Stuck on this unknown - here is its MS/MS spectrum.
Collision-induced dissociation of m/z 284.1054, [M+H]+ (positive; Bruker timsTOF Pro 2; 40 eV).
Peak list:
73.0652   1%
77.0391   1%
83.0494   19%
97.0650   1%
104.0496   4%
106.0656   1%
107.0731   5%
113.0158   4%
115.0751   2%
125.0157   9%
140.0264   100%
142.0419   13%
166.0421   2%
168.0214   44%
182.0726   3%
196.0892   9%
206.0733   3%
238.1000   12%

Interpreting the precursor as [M+H]+ gives M = 284.1054 - 1.0073, i.e. 283.0981 Da.
30 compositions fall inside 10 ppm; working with C14H18ClNO3 (+2.1 ppm; RDBE 6).
The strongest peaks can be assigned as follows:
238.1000 C13H17ClNO+, loss of formic acid (or H2O + CO) (CH2O2)
196.0892 C11H15ClN+, loss of C3H4O3
168.0214 C8H7ClNO+, loss of C6H12O2
142.0419 C7H9ClN+, loss of C7H10O3
140.0264 C7H7ClN+, loss of C7H12O3
125.0157 C7H6Cl+, loss of C7H13NO3; chlorobenzyl
107.0731 C7H9N+, loss of C7H10ClO3
104.0496 C7H6N+, loss of C7H13ClO3
83.0494 C5H7O+, loss of C9H12ClNO2
Spectrum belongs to 4-[(3-chloro-4-methylphenyl)carbamoyl]-3,3-dimethylbutanoic acid (C14H18ClNO3); structure given as Cc1ccc(NC(=O)CC(C)(C)CC(=O)O)cc1Cl.
